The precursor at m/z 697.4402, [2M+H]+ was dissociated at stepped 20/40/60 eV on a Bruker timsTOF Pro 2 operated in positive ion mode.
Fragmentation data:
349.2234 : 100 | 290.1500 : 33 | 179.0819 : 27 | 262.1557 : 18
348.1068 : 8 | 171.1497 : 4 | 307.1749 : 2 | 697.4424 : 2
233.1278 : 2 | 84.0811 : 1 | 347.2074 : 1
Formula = C18H28N4O3
Fragments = 349.2234 C18H29N4O3+, 290.1500 C15H20N3O3+, 262.1557 C14H20N3O2+, 179.0819 C9H11N2O2+, 171.1497 C9H19N2O+
Smiles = C1(C)(C)CN(C(=O)c2n[nH]c3c2CC(C)OC3C)CC(=O)N1C(C)C
